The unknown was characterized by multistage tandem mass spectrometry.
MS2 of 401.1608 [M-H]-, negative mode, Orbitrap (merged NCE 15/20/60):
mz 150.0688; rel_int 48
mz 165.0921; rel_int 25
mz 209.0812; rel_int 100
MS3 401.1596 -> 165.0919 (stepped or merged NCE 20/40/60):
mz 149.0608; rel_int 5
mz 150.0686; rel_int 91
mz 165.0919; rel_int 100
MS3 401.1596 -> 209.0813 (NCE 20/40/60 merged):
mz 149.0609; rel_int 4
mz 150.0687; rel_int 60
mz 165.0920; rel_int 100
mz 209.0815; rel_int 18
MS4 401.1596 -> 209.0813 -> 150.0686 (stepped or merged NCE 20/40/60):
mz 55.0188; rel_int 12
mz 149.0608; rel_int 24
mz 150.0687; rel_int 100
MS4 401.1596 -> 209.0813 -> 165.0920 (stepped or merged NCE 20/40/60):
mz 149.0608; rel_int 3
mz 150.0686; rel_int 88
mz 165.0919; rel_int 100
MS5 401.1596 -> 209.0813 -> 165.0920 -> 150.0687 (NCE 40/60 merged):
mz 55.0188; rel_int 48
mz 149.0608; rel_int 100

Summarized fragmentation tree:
C22H25O7- -(C12H12O5)-> C10H13O2-
C22H25O7- -(C11H12O3)-> C11H13O4- -(C2H3O2)-> C9H10O2-
C22H25O7- -(C11H12O3)-> C11H13O4- -(CO2)-> C10H13O2- -(CH3)-> C9H10O2-
{"formula": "C22H26O7", "class": "Phenylpropanoids and polyketides > Depsides and depsidones", "smiles": "COc1c(C)c(O)c(C)c(C)c1C(=O)Oc1c(C)c(C)c(C(=O)O)c(OC)c1C", "name": "4-(4-hydroxy-2-methoxy-3,5,6-trimethylbenzoyl)oxy-2-methoxy-3,5,6-trimethylbenzoic acid"}
